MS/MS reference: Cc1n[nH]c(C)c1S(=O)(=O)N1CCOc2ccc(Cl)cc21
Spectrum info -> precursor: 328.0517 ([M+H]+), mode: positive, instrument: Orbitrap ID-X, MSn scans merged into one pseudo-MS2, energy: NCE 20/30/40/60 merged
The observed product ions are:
95.060 (30), 96.068 (47), 97.076 (51), 99.000 (24), 154.005 (68), 161.038 (93), 169.029 (100), 328.051 (21)
